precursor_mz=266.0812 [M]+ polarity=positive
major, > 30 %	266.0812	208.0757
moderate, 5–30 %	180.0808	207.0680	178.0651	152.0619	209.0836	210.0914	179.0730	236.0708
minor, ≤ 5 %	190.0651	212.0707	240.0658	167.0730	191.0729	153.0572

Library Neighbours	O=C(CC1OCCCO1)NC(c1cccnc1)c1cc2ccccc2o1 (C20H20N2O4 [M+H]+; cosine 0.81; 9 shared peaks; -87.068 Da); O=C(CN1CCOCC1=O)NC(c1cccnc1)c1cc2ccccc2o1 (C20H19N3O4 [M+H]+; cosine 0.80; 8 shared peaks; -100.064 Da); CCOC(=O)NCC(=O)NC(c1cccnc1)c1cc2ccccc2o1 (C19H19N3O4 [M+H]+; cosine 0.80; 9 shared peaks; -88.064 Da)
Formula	C16H12NO3+
Fragments	209.0836 C14H11NO+; 208.0757 C14H10NO+; 207.0680 C14H9NO+; 180.0808 C13H10N+; 178.0651 C13H8N+
Class	Quinolines and derivatives
Np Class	Alkaloids / Tyrosine alkaloids
Smiles	Oc1cc2c3c(c1)c1cc4c(cc1c[n+]3CC2)OCO4
Name	Ungeremine
Main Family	Amaryllidaceae
Instrument	Orbitrap ID-X, MSn scans merged into one pseudo-MS2
Collision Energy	stepped or merged NCE 20/40/60/75
